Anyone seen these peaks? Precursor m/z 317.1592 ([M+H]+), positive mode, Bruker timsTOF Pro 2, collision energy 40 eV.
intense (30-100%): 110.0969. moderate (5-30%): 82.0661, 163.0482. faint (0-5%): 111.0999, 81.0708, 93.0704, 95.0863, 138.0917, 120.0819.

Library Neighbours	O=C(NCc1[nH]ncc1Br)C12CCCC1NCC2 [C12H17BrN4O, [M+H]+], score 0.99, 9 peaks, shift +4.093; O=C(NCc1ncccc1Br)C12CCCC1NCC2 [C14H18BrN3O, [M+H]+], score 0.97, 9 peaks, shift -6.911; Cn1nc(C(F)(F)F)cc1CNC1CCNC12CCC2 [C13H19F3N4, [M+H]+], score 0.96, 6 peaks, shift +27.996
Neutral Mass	316.1511
Candidate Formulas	C13H26F2O4S (-0.2 ppm), C14H19F3N4O (+2.6 ppm), C12H24N6S2 (+4.9 ppm), C17H18F2N4 (+6.2 ppm), C11H20N6O5 (+7.6 ppm); 37 CHNOPSFCl formulas within 10 ppm
Formula	C14H19F3N4O
Fragments	163.0482 C6H6F3N2+, 110.0969 C7H12N+, 82.0661 C5H8N+
Smiles	Cn1nc(CNC(=O)C23CCCC2NCC3)cc1C(F)(F)F
